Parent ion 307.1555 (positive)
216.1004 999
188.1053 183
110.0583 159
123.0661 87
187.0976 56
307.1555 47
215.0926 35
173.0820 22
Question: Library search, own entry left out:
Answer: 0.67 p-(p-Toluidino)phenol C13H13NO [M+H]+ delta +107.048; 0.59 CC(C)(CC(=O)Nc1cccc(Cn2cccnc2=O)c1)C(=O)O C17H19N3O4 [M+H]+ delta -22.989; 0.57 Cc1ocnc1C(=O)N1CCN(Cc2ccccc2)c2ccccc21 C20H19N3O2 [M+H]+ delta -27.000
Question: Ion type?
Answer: [M+H]+
Question: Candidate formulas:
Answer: C18H18N4O (+0.5 ppm), C15H27FOS2 (-1.7 ppm), C8H16F2N10O (+1.8 ppm); 14 CHNOPSFCl formulas within 5 ppm
Question: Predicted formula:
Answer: C18H18N4O
Question: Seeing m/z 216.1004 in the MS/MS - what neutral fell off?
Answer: C7H7
Question: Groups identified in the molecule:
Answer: benzene ring, pyrimidine
Question: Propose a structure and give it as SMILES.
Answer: Nc1ncc(Cc2ccc(OCc3ccccc3)cc2)c(N)n1
Question: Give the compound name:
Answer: 5-[(4-Benzyloxy)benzyl]-2,4-diaminopyrimidine
Question: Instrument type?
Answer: Orbitrap ID-X
Question: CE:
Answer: NCE 45
